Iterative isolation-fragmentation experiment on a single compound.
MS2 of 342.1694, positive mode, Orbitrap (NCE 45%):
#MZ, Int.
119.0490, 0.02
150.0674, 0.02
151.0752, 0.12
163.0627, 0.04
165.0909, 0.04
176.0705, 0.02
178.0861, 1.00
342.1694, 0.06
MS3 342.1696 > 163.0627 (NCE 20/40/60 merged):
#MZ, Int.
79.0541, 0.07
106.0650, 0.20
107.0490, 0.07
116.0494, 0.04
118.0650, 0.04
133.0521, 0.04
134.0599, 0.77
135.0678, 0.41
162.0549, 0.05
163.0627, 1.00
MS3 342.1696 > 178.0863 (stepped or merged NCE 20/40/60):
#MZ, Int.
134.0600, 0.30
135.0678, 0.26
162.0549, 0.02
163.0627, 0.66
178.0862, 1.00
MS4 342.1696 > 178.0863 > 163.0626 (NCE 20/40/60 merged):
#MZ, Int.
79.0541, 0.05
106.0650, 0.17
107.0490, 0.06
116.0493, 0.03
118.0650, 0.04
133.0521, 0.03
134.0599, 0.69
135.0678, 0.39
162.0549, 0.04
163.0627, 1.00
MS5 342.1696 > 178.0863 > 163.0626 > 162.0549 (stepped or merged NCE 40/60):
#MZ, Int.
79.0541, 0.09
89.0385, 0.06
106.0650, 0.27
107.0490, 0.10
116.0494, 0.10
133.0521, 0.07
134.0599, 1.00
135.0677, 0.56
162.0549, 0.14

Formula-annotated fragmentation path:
C20H24NO4+ -(C11H15O2)-> C9H9NO2+
C20H24NO4+ -(C10H12O2)-> C10H12NO2+ -(CH3)-> C9H9NO2+ -(H)-> C9H8NO2+
Q: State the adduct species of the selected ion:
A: [M+H]+
Q: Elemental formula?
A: C20H23NO4
Q: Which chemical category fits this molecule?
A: Alkaloids and derivatives / Protoberberine alkaloids and derivatives
Q: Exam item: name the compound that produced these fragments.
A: (+)-Corypalmine
Q: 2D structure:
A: COc1cc2c(cc1O)CCN1Cc3c(ccc(OC)c3OC)CC21
Q: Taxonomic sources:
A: Annona leptopetala, Guatteria friesiana and 12 more
